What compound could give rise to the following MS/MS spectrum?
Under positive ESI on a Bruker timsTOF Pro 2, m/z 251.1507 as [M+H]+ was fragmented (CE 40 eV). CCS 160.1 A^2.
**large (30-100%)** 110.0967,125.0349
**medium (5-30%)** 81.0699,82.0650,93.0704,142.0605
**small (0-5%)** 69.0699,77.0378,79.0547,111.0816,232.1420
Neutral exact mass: 250.1430
What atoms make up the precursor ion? C12H19N4O2+
Propose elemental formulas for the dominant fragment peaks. 142.0605 C5H8N3O2+, 125.0349 C5H5N2O2+, 110.0967 C7H12N+, 93.0704 C7H9+, 82.0650 C5H8N+, 81.0699 C6H9+, 77.0378 C6H5+
Loss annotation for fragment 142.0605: C7H11N
MolecularFormula: C12H18N4O2
Sum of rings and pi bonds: 6
Present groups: amide, phenol, secondary amine, pyrrolidine, pyrazole
Output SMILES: Cn1nc(C(=O)NC23CCCC2NCC3)cc1O
